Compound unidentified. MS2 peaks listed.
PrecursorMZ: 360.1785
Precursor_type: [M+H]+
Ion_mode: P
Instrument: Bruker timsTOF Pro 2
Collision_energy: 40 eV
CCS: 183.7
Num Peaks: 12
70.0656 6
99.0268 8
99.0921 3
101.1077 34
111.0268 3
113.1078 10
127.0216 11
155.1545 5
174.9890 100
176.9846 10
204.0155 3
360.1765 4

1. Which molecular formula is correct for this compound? C16H29N3O2S2
2. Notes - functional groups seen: tertiary amine; sulfonamide; piperazine; thiophene
3. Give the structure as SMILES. CC(C)C(CNS(=O)(=O)c1ccc(CC)s1)N1CCN(C)CC1
